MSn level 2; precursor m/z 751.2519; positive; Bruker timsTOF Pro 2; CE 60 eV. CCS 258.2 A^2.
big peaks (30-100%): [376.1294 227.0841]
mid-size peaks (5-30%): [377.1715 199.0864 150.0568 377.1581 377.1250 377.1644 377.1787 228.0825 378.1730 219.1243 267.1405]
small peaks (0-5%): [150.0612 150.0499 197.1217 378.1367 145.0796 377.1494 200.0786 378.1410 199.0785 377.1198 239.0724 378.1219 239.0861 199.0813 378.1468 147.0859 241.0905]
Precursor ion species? [2M+H]+. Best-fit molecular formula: C21H17N3O4. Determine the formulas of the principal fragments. 376.1294 C21H18N3O4+, 199.0864 C12H11N2O+, 150.0568 C8H8NO2+. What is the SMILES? O=C(Nc1cccc2cnccc12)C1CC(=O)N(c2ccc3c(c2)OCO3)C1.
